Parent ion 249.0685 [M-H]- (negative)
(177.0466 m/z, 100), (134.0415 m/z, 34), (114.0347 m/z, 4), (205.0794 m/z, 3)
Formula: C12H11FN2O3
Fragments: 177.0466 C9H6FN2O-; 134.0415 C8H5FN-; 114.0347 C8H4N-
Smiles: O=C(O)CCNC(=O)c1cc2c(F)cccc2[nH]1
Instrument: Bruker timsTOF Pro 2
Collision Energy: 20/40/60 eV combined
Ccs: 161.5
